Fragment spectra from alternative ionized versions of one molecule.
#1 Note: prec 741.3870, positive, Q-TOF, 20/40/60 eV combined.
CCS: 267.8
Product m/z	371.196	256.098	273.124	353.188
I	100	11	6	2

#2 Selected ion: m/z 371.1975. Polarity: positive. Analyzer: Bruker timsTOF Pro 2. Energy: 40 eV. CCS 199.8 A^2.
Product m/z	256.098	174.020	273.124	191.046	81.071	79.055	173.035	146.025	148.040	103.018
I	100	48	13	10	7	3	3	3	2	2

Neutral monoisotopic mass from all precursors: 370.1899 from 741.3870 as [2M+H]+, 370.1902 from 371.1975 as [M+H]+.
1. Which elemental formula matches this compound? C21H26N2O4
2. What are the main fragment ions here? from the [2M+H]+ precursor, 371.196 C21H27N2O4+; 273.124 C15H17N2O3+; 256.098 C15H14NO3+
3. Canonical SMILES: O=C(NCCC1CCCO1)c1ccc2c(c1)C(=O)N(C1CCCCC1)C2=O
